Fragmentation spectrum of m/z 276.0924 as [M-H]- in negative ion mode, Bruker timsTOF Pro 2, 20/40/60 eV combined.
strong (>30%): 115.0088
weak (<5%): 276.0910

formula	C12H15N5OS
smiles	Cc1cccc(NC(=O)CSc2nnnn2C)c1C
